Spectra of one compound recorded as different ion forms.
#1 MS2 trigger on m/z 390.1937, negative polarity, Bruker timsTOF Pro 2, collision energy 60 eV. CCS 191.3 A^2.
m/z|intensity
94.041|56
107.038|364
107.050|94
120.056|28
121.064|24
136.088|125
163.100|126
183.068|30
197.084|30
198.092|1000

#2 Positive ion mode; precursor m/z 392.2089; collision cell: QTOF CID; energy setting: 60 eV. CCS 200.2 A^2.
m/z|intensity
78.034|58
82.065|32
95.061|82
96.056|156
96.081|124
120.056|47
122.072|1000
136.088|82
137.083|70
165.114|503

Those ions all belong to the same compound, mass 391.2010 from 390.1937 as [M-H]-; 391.2016 from 392.2089 as [M+H]+.
formula: C22H25N5O2
fragments: from the [M-H]- precursor, 198.092 C13H12NO-, 163.100 C8H11N4-, 136.088 C7H10N3-, 107.050 C7H7O-, 107.038 C4H3N4-
smiles: Cc1ccc(Oc2ccccc2NC(=O)CN2CCCC(c3nnc[nH]3)C2)cc1
